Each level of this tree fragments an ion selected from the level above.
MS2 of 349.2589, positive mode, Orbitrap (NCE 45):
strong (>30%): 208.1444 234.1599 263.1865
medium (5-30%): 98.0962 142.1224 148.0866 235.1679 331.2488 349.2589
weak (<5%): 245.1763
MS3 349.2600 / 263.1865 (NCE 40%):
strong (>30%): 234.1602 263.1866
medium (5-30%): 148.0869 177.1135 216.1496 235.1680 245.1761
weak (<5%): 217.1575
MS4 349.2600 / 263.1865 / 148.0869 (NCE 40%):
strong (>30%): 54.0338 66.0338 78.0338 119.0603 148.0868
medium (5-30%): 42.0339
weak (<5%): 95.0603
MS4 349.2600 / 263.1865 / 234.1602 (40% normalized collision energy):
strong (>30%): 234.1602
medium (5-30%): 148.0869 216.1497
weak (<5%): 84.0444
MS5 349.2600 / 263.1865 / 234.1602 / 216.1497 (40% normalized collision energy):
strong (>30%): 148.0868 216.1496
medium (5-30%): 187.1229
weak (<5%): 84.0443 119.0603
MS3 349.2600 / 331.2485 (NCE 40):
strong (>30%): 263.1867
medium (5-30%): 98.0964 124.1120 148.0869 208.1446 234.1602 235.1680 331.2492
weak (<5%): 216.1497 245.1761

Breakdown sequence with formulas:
C19H33N4O2+, minus C5H10O gives C14H23N4O+, minus C6H13NO gives C8H10N3+
C19H33N4O2+, minus C5H10O gives C14H23N4O+, minus CH3N gives C13H20N3O+, minus H2O gives C13H18N3+
C19H33N4O2+, minus H2O gives C19H31N4O+
ADDUCT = [M+H]+
FORMULA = C19H32N4O2
SMILES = Cc1cc(N2CCC(C)(O)CC2)nc(C(C)N2CCC(C)(O)CC2)n1
